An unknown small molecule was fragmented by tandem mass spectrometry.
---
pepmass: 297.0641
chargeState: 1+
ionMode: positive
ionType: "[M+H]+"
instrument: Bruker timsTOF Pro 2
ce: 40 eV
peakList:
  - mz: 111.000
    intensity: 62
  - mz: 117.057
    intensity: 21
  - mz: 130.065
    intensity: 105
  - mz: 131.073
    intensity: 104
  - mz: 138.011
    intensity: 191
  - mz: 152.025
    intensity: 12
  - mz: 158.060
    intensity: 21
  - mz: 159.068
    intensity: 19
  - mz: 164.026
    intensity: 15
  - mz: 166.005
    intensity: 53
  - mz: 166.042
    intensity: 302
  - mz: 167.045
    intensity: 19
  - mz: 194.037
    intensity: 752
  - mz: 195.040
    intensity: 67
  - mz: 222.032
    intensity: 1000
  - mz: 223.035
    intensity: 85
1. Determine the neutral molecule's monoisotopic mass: 296.0564
2. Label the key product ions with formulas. 222.032 C11H9ClNO2+, 194.037 C10H9ClNO+, 166.042 C9H9ClN+
3. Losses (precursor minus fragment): C2H5NO2 (glycine) to 222.032
4. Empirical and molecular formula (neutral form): C13H13ClN2O4
5. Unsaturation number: 8
6. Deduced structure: O=C(O)CNC(=O)C1CCN(c2cccc(Cl)c2)C1=O
